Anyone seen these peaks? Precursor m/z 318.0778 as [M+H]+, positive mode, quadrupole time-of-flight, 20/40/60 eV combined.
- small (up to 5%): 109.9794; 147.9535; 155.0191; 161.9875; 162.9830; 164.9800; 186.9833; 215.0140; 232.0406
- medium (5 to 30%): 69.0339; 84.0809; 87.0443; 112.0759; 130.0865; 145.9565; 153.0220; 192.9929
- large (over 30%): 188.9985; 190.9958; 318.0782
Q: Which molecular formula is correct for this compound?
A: C13H17Cl2N3O2
Q: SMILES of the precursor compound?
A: O=C(O)CCCN1CCN(c2ncc(Cl)cc2Cl)CC1
